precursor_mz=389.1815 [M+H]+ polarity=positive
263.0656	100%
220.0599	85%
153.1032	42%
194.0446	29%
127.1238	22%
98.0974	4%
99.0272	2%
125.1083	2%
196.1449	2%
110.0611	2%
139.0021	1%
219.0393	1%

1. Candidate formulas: C20H25FN4OS (+2.4 ppm), C21H34Cl2S (-4.1 ppm), C16H28N4O5S (-9.8 ppm); 101 CHNOPSFCl formulas within 10 ppm
2. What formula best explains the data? C20H25FN4OS
3. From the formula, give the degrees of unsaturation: 10
4. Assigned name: 4-cyclopropyl-N-{1-[2-(4-fluorophenyl)-4-methyl-1,3-thiazol-5-yl]ethyl}piperazine-1-carboxamide
5. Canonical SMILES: C1CN(C(=O)NC(C)c2sc(-c3ccc(F)cc3)nc2C)CCN1C1CC1
6. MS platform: Bruker timsTOF Pro 2
7. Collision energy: 40 eV
8. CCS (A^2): 203.3
